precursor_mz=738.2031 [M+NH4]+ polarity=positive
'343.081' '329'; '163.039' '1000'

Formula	C36H32O16
Class	Lignans, neolignans and related compounds / Cyclobutane lignans
Np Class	Shikimates and Phenylpropanoids; Lignans
Groups	carboxylic acid; ester; phenol; benzene ring
Smiles	O=C(O)C(Cc1ccc(O)c(O)c1)OC(=O)C1C(C(=O)OC(Cc2ccc(O)c(O)c2)C(=O)O)C(c2ccc(O)c(O)c2)C1c1ccc(O)c(O)c1
Name	Sagerinic acid
Instrument	Orbitrap ID-X
Collision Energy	NCE 15
